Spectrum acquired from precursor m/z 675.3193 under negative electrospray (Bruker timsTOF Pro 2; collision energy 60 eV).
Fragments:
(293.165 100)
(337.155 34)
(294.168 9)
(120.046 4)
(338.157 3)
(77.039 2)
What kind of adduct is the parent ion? [2M-H]-. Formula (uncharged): C20H22N2O3. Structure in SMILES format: CC1CN(Cc2ccccc2)CC1NC(=O)c1cccc(C(=O)O)c1. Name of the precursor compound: 3-[(1-benzyl-4-methylpyrrolidin-3-yl)carbamoyl]benzoic acid.
